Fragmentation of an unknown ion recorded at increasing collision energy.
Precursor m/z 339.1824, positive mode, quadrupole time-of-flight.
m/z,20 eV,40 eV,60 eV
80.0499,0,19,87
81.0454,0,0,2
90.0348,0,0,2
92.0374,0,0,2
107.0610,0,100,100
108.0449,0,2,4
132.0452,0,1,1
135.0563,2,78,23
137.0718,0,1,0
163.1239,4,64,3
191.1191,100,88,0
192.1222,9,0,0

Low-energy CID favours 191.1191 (C11H15N2O+), whereas high-energy CID favours 107.0610 (C6H7N2+).
Adduct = [M+H]+
Formula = C19H22N4O2
Smiles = CC(C)Cn1ncc(C(=O)NCc2nc3ccccc3o2)c1C1CC1
